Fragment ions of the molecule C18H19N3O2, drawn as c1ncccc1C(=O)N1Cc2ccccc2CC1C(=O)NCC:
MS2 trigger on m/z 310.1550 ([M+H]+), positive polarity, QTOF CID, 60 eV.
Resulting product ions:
strong (>30%): 78.034 [C5H4N+] 106.029 [C6H4NO+]
medium (5-30%): 130.066 [C9H8N+]
weak (<5%): 80.050 [C5H6N+] 108.045 [C6H6NO+] 115.053 [C9H7+] 132.082 [C9H10N+]
